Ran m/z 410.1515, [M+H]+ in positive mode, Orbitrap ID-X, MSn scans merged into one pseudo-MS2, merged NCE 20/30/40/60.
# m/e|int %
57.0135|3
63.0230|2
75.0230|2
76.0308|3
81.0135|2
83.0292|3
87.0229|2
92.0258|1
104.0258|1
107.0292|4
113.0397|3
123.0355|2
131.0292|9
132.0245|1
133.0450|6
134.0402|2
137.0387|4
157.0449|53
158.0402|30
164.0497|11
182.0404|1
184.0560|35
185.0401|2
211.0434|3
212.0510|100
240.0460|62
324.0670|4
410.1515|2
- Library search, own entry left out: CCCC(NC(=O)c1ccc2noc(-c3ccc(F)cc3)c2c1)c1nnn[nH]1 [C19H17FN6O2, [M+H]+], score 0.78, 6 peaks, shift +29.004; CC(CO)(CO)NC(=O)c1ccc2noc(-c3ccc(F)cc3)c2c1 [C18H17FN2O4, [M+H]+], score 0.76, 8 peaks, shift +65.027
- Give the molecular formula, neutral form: C22H20FN3O4
- What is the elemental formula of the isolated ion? C22H21FN3O4+
- Assign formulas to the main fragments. 240.0460 C14H7FNO2+; 212.0510 C13H7FNO+; 211.0434 C13H6FNO+; 184.0560 C12H7FN+; 164.0497 C12H6N+
- Structure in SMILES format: O=C(c1ccc(-c2nc3ccc(F)cc3o2)cc1)N1CCN(C(=O)C2(O)CC2)CC1
